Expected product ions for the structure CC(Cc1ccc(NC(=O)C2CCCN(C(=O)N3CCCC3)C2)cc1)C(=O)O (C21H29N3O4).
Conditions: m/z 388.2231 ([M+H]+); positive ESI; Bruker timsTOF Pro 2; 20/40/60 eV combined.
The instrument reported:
98.061 21 (C5H8NO+), 106.066 7 (C7H8N+), 199.124 9 (C13H15N2+), 209.130 100 (C11H17N2O2+), 261.124 7 (C14H17N2O3+), 273.160 7 (C16H21N2O2+), 317.151 7 (C17H21N2O4+), 388.224 32 (C21H30N3O4+)
Ion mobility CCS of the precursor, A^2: 205.9
